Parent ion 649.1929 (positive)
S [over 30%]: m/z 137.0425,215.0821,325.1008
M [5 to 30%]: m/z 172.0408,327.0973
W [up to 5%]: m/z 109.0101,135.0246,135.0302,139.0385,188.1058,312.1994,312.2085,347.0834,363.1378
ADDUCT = [2M+H]+
FORMULA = C18H16N2O2S
FRAGMENTS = 325.1008 C18H17N2O2S+, 215.0821 C12H11N2O2+, 172.0408 C10H6NO2+, 137.0425 C8H9S+
SMILES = O=C(NCCSc1ccccc1)c1cc2ccccc2c(=O)[nH]1
INSTRUMENT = Bruker timsTOF Pro 2
COLLISION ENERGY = 40 eV
CCS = 252.5
